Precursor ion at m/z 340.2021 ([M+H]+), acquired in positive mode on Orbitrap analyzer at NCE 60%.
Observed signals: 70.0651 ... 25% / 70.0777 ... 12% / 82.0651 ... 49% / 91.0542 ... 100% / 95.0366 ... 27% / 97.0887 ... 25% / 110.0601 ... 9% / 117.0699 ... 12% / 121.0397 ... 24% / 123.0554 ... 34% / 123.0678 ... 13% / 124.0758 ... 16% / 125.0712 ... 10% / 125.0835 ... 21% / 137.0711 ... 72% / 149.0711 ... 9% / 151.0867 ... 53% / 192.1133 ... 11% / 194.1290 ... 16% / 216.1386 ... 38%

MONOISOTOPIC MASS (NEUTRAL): 339.1947. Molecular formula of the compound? C20H25N3O2. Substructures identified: amide, methoxy, benzene ring, pyridine, piperazine. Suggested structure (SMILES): O(C)c1cnccc1N1CCN(C(=O)C(C)Cc2ccccc2)CC1.
